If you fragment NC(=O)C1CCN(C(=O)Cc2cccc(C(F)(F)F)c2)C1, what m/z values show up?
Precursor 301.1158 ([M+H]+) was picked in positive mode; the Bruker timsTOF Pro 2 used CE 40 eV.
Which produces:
69.034	23
70.065	216
86.061	143
98.061	598
109.046	46
115.087	157
159.042	999
CCS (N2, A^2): 166.1
